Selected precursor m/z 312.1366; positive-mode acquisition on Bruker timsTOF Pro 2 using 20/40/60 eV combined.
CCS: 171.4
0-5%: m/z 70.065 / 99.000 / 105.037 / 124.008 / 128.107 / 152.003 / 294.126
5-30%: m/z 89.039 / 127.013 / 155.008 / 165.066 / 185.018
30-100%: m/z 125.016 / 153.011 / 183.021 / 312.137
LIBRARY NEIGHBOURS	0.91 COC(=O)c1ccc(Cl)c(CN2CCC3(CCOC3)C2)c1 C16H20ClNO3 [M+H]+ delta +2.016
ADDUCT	[M+H]+
FORMULA	C16H22ClNO3
SMILES	COC(=O)c1ccc(Cl)c(CN2CCCC(C)(CO)C2)c1
